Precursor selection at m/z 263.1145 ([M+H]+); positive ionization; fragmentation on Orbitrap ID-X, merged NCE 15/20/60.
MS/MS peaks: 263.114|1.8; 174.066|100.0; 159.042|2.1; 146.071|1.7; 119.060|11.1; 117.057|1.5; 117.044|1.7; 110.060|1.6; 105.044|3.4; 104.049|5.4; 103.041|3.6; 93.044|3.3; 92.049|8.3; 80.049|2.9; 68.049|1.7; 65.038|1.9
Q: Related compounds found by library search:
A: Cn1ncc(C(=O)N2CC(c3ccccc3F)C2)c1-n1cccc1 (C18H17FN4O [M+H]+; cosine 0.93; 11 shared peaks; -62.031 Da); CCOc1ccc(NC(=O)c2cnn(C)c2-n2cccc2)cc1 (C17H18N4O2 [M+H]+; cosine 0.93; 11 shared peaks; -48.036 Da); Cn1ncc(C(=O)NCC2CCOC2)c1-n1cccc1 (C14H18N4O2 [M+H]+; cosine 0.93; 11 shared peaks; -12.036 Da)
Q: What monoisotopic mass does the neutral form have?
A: 262.1066
Q: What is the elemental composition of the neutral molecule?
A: C12H14N4O3
Q: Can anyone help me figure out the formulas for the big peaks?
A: 174.066 C9H8N3O+, 93.044 C5H5N2+
Q: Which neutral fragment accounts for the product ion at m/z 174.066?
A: C3H7NO2
Q: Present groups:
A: carboxylic acid; amide; pyrazole
Q: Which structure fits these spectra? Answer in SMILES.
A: CC(NC(=O)c1cnn(C)c1-n1cccc1)C(=O)O
